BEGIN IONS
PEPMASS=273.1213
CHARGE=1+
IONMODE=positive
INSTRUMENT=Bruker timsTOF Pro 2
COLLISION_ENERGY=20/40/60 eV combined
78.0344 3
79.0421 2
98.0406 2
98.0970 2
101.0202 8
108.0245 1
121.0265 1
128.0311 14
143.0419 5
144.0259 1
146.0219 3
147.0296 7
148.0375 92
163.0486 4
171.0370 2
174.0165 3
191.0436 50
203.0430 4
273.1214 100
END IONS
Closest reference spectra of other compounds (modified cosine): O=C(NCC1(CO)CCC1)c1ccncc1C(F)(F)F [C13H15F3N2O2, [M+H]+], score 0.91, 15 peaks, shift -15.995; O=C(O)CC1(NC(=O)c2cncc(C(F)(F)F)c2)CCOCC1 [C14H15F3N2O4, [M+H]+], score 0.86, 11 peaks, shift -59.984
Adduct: [M+H]+
Which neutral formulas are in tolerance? C13H15F3N2O (+1.4 ppm), C9H17N6O2P (-3.8 ppm), C7H20N4O5S (-5.2 ppm), C9H22FN2O2PS (+6.1 ppm); 25 CHNOPSFCl formulas within 10 ppm
Formula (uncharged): C13H15F3N2O
What's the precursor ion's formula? C13H16F3N2O+
Determine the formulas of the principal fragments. 203.0430 C8H6F3N2O+; 191.0436 C7H6F3N2O+; 163.0486 C6H6F3N2+; 148.0375 C6H5F3N+; 147.0296 C6H4F3N+; 146.0219 C6H3F3N+; 143.0419 C6H5F2N2+; 128.0311 C6H4F2N+
Detected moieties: amide, pyridine, trifluoromethyl
Structural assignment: CCC1(CNC(=O)c2ccncc2C(F)(F)F)CC1
